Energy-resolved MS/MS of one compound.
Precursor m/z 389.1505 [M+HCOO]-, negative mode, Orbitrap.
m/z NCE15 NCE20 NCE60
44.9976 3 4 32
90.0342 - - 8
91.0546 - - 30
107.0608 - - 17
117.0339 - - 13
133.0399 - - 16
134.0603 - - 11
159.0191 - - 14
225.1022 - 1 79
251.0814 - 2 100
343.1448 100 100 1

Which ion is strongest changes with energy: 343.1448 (C22H19N2O2-) at the low end, 251.0814 (C15H11N2O2-) at the high end.
{"fragments": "343.1448 C22H19N2O2-; 251.0814 C15H11N2O2-; 225.1022 C14H13N2O-; 159.0191 C8H3N2O2-; 134.0603 C8H8NO-; 133.0399 C7H5N2O-; 117.0339 C8H5O-; 107.0608 C6H7N2-", "formula": "C22H20N2O2", "smiles": "Cc1ccc(NC(=O)c2cccc(NC(=O)Cc3ccccc3)c2)cc1"}
